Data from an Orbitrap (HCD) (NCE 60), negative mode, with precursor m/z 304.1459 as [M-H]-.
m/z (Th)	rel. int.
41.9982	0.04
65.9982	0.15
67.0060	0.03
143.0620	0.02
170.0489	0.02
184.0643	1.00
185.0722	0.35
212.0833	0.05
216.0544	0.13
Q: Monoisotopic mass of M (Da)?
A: 305.1528
Q: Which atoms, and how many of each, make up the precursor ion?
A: C19H18N3O-
Q: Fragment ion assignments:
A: 212.0833 C12H10N3O-, 185.0722 C11H9N2O-, 184.0643 C11H8N2O-, 41.9982 CNO-
Q: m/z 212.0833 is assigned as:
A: C12H10N3O-
Q: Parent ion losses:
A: C7H8 (toluene) to 212.0833
Q: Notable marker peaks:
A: 41.9982 = cyanate
Q: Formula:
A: C19H19N3O
Q: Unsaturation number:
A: 12
Q: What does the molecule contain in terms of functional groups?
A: tertiary amine; benzene ring; pyrimidine
Q: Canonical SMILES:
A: CN(Cc1ccccc1)Cc1cc(=O)nc(-c2ccccc2)[nH]1
